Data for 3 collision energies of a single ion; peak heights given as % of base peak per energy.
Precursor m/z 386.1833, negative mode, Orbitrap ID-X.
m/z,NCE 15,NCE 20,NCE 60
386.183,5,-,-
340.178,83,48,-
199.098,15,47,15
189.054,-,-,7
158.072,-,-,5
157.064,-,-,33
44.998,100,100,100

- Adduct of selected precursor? [M+HCOO]-
- Annotate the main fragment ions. 340.178 C18H22N5O2-, 157.064 C9H7N3-
- Give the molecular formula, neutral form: C18H23N5O2
- Canonical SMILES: O=C(NC1CCC(O)CC1)N1CCn2c(nnc2-c2ccccc2)C1
